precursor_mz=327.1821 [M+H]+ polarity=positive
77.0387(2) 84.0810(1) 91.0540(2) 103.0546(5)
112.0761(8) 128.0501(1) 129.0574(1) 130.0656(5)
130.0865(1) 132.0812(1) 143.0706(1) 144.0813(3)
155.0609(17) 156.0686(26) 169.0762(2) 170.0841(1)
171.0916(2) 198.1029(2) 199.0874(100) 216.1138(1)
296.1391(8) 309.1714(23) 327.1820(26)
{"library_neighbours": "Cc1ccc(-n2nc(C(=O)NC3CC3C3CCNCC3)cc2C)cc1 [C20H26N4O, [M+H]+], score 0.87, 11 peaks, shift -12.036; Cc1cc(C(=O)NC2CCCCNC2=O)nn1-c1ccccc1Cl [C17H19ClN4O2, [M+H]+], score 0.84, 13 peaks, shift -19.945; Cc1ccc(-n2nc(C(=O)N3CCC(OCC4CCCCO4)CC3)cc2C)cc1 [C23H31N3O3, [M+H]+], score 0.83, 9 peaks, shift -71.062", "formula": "C18H22N4O2", "neutral_losses": "H2O (water) to 309.1714", "groups": "amide, lactam, benzene ring, pyrazole", "smiles": "Cc1ccc(-n2nc(C(=O)NC3CCC(=O)N(C)C3)cc2C)cc1", "instrument": "Bruker timsTOF Pro 2", "collision_energy": "stepped 20/40/60 eV", "ccs": "189.1"}
